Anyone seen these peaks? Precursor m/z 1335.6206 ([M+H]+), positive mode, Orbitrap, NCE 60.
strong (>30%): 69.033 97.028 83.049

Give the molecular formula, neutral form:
C63H98O30
What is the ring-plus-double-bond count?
15
So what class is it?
Triterpenoids
Biosynthetic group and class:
Terpenoids; Triterpenoids; Oleanane triterpenoids
Identify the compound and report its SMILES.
CC1OC2OC3C(OCC(O)C3O)OC(=O)C34CCC(C)(C)CC3C3=CCC5C6(C)CC(O)C(OC7OC(CO)C(O)C(O)C7OC7OCC(OC(=O)CC(C)(O)CC(=O)OC1C(OC1OCC(O)C(O)C1O)C2O)C(O)C7O)C(C)(CO)C6CCC5(C)C3(C)CC4O
Substance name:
Tubeimoside II
Which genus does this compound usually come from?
Bolbostemma
